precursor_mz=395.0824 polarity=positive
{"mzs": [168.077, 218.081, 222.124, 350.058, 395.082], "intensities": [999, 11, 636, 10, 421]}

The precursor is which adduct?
[M+H]+
exact_mass_neutral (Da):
394.0753
Deduce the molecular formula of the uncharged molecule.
C15H19BrN6O2
Top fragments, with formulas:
222.124 C11H16N3O2+; 168.077 C7H10N3O2+
Give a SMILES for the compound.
Cn1cc(N2CCC(Nc3ncc(Br)cn3)CC2)c(=O)n(C)c1=O
Instrument:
Orbitrap ID-X
Collision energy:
20% (normalized)
